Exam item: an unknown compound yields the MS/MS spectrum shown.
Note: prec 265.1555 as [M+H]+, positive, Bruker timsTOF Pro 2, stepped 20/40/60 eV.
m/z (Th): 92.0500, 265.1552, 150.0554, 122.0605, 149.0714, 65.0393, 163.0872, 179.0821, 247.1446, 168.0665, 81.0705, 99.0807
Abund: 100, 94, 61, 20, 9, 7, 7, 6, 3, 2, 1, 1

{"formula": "C14H20N2O3", "name": "3-methoxy-5-methyl-N-[(oxan-3-yl)methyl]pyridine-2-carboxamide", "smiles": "COc1cc(C)cnc1C(=O)NCC1CCCOC1"}
